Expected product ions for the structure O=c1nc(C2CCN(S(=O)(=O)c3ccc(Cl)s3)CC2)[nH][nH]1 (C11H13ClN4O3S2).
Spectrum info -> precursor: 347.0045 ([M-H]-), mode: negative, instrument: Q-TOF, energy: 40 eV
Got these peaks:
77.964 [6.3] (NO2S-), 79.972 [4.7] (C4S-), 80.977 [11.5], 80.980 [36.7] (C4HS-), 97.000 [7.0] (C4H3NS-), 116.957 [83.7] (C4H2ClS-), 138.067 [4.7] (C6H8N3O-), 148.052 [5.2] (C7H6N3O-), 159.953 [100.0] (C4H2NO2S2-), 165.077 [7.4] (C7H9N4O-)
180.921 [4.6] (C4H2ClO2S2-), 195.930 [100.0] (C4H3ClNO2S2-), 255.025 [6.2], 283.022 [9.8], 311.026 [19.8] (C11H11N4O3S2-)
CCS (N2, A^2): 191.8
